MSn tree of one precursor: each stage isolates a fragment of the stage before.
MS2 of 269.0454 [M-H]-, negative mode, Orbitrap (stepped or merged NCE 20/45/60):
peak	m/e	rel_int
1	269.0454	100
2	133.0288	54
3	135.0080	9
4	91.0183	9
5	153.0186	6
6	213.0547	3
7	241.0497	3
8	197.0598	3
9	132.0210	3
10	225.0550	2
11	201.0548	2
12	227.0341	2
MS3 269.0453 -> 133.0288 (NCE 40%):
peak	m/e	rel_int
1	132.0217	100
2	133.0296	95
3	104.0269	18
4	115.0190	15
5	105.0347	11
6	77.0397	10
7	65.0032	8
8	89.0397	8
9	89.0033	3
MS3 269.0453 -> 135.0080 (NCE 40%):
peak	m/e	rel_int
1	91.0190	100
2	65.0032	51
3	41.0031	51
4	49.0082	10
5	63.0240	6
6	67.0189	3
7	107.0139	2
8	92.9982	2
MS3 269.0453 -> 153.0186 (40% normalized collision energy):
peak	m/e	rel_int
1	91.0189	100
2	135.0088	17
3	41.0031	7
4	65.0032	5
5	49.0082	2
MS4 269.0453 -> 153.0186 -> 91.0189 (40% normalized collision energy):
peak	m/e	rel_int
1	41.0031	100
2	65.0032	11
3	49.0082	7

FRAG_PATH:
C15H9O5- -(C7H4O3)-> C8H5O2-
C15H9O5- -(C8H6O2)-> C7H3O3-
Q: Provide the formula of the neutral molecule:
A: C15H10O5
Q: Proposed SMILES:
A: O=C1C(=Cc2ccc(O)c(O)c2)Oc2cc(O)ccc21
Q: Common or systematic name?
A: Sulfuretin
